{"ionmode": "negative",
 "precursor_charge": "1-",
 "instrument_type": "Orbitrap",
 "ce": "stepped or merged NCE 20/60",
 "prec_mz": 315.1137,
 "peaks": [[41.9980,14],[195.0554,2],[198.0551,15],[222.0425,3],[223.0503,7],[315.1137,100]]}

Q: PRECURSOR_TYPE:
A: [M-H]-
Q: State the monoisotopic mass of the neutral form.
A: 316.1212
Q: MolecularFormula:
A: C20H16N2O2
Q: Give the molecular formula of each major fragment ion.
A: 223.0503 C13H7N2O2-; 41.9980 CNO-
Q: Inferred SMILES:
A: Cc1cccc(C(=O)Nc2ccc(C(=O)c3ccncc3)cc2)c1
